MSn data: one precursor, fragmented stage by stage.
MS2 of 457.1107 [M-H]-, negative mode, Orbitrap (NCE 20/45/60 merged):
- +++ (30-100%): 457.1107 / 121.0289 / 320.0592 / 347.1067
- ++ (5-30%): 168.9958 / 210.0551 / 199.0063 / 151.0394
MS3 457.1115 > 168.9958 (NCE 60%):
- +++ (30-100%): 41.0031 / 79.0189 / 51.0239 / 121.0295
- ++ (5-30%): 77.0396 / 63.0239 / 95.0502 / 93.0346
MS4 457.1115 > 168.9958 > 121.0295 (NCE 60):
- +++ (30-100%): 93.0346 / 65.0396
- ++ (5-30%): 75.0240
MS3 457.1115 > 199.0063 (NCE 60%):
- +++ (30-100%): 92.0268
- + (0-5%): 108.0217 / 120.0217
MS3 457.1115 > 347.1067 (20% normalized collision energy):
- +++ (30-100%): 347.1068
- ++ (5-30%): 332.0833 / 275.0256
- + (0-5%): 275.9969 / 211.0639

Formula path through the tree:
C19H25N2O7S2- -(C12H20N2O4S)-> C7H5O3S- -(OS)-> C7H5O2-
C19H25N2O7S2- -(C11H18N2O3S)-> C8H7O4S-
{"formula": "C19H26N2O7S2", "smiles": "CCN(CC)S(=O)(=O)c1ccc(OC)c(NS(=O)(=O)c2cc(OC)ccc2OC)c1"}
